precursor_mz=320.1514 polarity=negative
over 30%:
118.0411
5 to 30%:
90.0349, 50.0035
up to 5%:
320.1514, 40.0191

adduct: [M-H]-
neutral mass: 321.1590
formula: C18H19N5O
precursor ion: C18H18N5O-
fragments: 118.0411 C6H4N3-; 50.0035 C3N-
rdbe: 12
smiles: CCC(=NNC(=O)CCn1nnc2ccccc21)c1ccccc1
instrument: Orbitrap ID-X, MSn scans merged into one pseudo-MS2
collision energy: NCE 20/30/40/60 merged
